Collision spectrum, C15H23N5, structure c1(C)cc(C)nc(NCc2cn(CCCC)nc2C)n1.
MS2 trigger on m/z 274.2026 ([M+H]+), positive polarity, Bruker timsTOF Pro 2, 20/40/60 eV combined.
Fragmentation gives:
{"peak_list": [[83.061,11.8,"C4H7N2+"],[95.060,23.9,"C5H7N2+"],[107.061,12.3,"C6H7N2+"],[109.076,7.6,"C6H9N2+"],[124.087,3.5,"C6H10N3+"],[136.087,100.0,"C7H10N3+"],[139.124,50.8,"C8H15N2+"],[151.124,32.3,"C9H15N2+"],[274.203,4.2,"C15H24N5+"]]}
Ion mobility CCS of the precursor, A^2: 168.5
